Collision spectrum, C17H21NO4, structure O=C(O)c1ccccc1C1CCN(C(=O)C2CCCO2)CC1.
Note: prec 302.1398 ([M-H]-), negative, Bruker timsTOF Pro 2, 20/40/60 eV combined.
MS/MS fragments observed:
**S (> 30 %)** 258.149 [C16H20NO2-] 302.139 [C17H20NO4-]
**M (5–30 %)** 97.028 [C5H5O2-] 114.055 [C5H8NO2-] 140.071 [C7H10NO2-] 202.123 [C13H16NO-] 228.139 [C15H18NO-] 230.118 [C14H16NO2-]
**W (≤ 5 %)** 110.060 [C6H8NO-] 160.113 [C11H14N-] 186.093 [C12H12NO-]
Ion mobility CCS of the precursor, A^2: 191.6
